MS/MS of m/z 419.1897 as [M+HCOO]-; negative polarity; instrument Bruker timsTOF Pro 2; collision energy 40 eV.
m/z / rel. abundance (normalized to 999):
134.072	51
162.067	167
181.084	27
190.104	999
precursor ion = C21H25F2N4O3-
fragments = 190.104 C12H13FN-; 162.067 C8H8N3O-; 134.072 C7H8N3-
formula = C20H24F2N4O
rdbe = 10
groups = amide; benzene ring; aryl fluoride
smiles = Cc1nnc2n1CC(C(=O)NCC1(c3cccc(F)c3F)CCCC1)CC2
